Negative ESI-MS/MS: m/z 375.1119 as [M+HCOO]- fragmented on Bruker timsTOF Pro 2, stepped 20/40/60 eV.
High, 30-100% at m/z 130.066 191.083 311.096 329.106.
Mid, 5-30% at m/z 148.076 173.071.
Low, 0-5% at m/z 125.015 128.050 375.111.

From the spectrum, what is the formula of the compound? C18H19ClN2O2. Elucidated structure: O=C(NCCc1ccccc1Cl)NC1c2ccccc2CC1O.
